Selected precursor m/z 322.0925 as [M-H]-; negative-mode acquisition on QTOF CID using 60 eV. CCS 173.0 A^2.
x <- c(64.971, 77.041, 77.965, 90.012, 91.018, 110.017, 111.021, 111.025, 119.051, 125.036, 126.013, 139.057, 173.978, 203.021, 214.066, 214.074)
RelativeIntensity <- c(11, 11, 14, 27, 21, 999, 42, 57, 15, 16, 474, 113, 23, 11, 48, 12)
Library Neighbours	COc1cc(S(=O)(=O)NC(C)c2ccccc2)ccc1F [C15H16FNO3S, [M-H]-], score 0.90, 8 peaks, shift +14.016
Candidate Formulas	C14H12F3N5O (+1.2 ppm), C16H18FNO3S (+2.0 ppm), C11H18F5NO2S (+6.0 ppm), C10H18ClF4N3O2 (-8.0 ppm), C13H14FN5O4 (-9.9 ppm); 56 CHNOPSFCl formulas within 10 ppm
Formula	C16H18FNO3S
Groups	sulfonamide; benzene ring; aryl fluoride
Smiles	CC(NS(=O)(=O)c1ccc(F)c(OCC)c1)c1ccccc1
